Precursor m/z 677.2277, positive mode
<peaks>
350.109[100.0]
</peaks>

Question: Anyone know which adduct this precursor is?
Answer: [2M+Na]+
Question: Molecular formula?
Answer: C18H15F2N3O
Question: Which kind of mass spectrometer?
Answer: Bruker timsTOF Pro 2
Question: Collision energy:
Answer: 20/40/60 eV combined
Question: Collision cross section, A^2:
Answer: 244.9
